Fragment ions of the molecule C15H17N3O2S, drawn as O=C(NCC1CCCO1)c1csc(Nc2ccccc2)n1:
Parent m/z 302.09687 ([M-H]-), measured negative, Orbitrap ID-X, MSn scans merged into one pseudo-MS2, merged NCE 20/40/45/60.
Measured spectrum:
# abundant, over 30%
117.04577 / 302.09553 [C15H16N3O2S-]
# less abundant, 5 to 30%
40.01877 [C2H2N-] / 41.01434 / 64.00658 / 141.04565 / 175.03323 [C9H7N2S-]
# low abundance, up to 5%
57.97548
